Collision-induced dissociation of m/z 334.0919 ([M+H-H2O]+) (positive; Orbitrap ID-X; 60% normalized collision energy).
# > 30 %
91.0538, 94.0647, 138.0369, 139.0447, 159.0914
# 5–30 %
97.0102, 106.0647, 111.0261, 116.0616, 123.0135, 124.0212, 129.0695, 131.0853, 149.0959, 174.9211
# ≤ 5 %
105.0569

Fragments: 139.0447 C7H9NS+; 138.0369 C7H8NS+; 91.0538 C7H7+
Diagnostic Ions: 91.0538 = benzyl/tropylium
Formula: C17H21NO3S2
Smiles: CC(O)(CNS(=O)(=O)c1ccc2c(c1)CCCC2)c1cccs1
